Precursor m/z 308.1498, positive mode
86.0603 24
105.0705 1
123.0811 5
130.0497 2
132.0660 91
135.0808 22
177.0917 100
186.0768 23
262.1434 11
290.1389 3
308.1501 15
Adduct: [M+H]+
Candidate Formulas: C16H21NO5 (+1.8 ppm), C10H22N5O4P (+5.2 ppm), C17H22FNOS (+6.2 ppm); 24 CHNOPSFCl formulas within 10 ppm
Formula: C16H21NO5
Fragments: 262.1434 C15H20NO3+, 186.0768 C8H12NO4+, 177.0917 C11H13O2+, 135.0808 C9H11O+, 132.0660 C5H10NO3+, 123.0811 C8H11O+, 86.0603 C4H8NO+
Smiles: OC(=O)C1COCCN1C(=O)CCOc1ccc(C)c(C)c1
Instrument: Bruker timsTOF Pro 2
Collision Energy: 20 eV
Ccs: 176.7
